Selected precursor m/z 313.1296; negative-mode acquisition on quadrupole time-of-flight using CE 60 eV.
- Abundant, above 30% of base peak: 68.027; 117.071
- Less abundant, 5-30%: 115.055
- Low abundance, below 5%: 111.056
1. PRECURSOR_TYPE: [M-H]-
2. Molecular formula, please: C16H18N4O3
3. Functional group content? carboxylic acid, amide, benzene ring, pyrrolidine
4. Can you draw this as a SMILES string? O=C(O)C1CN(C(=O)CCn2ccnn2)CC1c1ccccc1
